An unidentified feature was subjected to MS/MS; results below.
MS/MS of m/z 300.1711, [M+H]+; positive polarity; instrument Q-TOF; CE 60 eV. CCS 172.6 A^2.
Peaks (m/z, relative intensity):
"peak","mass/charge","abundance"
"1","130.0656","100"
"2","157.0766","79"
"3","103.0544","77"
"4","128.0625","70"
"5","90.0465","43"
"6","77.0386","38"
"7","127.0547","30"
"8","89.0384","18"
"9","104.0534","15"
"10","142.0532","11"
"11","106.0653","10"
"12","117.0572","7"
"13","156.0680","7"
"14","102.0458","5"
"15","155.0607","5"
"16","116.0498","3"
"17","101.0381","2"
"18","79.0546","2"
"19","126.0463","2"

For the [M+H]+ case the neutral comes to 300.1711 - 1.0073 = 299.1638 Da.
Neutral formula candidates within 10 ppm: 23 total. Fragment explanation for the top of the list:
C10H21N9S -0.8 ppm, 75%
C17H21N3O2 +1.5 ppm, 97%
C10H18FN9O +6.6 ppm, 75%
C15H20F3N3 +9.7 ppm, 72%
Highest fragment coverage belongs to C17H21N3O2, which deviates by +1.5 ppm and has RDBE 9.
Assign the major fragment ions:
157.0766 C10H9N2+, loss of C7H13NO2
130.0656 C9H8N+, loss of C8H14N2O2
128.0625 C10H8+, loss of C7H14N3O2
127.0547 C10H7+, loss of C7H15N3O2
103.0544 C8H7+, loss of C9H15N3O2
90.0465 C7H6+, loss of C10H16N3O2
77.0386 C6H5+, loss of C11H17N3O2; phenyl
Solution: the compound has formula C17H21N3O2 and SMILES COC(=O)C1CCCCN1Cc1ccc(-n2cccn2)cc1.
Stereochemistry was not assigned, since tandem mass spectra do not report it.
